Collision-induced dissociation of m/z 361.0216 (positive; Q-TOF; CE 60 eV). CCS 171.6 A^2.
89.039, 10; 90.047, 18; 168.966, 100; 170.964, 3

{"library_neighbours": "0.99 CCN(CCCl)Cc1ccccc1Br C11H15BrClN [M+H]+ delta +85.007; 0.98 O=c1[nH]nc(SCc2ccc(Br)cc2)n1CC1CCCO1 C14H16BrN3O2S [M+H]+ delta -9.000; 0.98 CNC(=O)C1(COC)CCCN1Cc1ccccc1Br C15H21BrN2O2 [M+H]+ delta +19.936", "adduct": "[M+H]+", "formula": "C13H17BrN2O3S", "rdbe": "6", "smiles": "NC1CCN(C(=O)CS(=O)(=O)Cc2ccc(Br)cc2)C1", "name": "1-[(3R)-3-aminopyrrolidin-1-yl]-2-[(4-bromophenyl)methanesulfonyl]ethan-1-one"}
